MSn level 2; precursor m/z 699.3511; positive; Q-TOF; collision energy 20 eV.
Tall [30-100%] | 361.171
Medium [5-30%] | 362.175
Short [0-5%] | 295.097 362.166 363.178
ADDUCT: [2M+Na]+
NEUTRAL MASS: 338.1817
FORMULA: C15H25F3N2O3
